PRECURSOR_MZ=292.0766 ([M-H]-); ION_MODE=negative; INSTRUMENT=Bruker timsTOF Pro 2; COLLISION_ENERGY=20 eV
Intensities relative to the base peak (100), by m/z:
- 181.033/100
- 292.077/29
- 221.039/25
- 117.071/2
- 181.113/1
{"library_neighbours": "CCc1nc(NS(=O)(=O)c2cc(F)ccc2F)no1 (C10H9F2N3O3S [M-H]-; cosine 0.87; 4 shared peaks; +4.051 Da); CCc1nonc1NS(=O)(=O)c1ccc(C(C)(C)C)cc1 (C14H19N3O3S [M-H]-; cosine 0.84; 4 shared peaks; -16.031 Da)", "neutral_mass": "293.0834", "formula": "C13H15N3O3S", "precursor_ion": "C13H14N3O3S-", "smiles": "CCc1nc(NS(=O)(=O)c2ccc3c(c2)CCC3)no1"}
